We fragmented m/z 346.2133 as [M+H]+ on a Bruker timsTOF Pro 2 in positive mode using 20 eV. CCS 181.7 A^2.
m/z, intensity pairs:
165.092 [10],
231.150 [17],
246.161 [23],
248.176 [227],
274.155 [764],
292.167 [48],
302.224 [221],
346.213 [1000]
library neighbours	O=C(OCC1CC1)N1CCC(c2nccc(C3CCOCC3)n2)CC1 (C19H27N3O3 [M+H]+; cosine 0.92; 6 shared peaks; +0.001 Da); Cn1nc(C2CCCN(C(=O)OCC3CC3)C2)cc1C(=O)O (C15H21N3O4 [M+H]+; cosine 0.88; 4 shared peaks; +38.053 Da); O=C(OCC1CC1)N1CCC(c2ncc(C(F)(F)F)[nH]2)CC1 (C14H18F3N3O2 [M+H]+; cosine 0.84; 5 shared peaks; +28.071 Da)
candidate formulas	C16H28FN3O4 (-1.0 ppm), C11H29ClFN7O2 (+1.4 ppm), C19H27N3O3 (+2.3 ppm), C16H31N3O3S (-7.5 ppm), C14H25F2N7O (-8.2 ppm); 26 CHNOPSFCl formulas within 10 ppm
formula	C19H27N3O3
fragments	302.224 C18H28N3O+, 292.167 C15H22N3O3+, 274.155 C15H20N3O2+, 248.176 C14H22N3O+
smiles	O=C(OC1CCC1)N1CCC(c2nccc(C3CCOCC3)n2)CC1
